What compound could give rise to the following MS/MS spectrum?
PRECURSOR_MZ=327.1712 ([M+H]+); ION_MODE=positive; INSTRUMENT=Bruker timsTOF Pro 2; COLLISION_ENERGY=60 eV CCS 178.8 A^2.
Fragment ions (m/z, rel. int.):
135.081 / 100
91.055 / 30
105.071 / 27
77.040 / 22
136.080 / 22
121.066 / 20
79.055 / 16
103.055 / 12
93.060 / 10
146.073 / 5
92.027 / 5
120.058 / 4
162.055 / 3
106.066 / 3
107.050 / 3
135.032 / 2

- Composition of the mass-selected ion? C19H23N2O3+
- Assignment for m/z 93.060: C6H7N+
- To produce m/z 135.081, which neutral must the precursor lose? C10H12N2O2
- Neutral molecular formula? C19H22N2O3
- Groups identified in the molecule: methoxy, urea, benzene ring
- Substance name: 7-methoxy-N-(3-methoxyphenyl)-2,3,4,5-tetrahydro-1H-2-benzazepine-2-carboxamide
- Enter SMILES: COc1cccc(NC(=O)N2CCCc3cc(OC)ccc3C2)c1
